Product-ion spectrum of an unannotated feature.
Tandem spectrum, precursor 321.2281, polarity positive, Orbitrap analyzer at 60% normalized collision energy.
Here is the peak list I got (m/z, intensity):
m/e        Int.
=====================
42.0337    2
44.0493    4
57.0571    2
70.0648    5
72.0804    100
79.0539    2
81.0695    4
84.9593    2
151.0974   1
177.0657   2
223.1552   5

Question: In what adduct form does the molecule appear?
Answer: [M+H]+
Question: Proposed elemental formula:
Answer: C17H28N4O2
Question: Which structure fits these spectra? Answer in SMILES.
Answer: CN(C)CCOc1cc(CNC(=O)N2CCCC2(C)C)ccn1
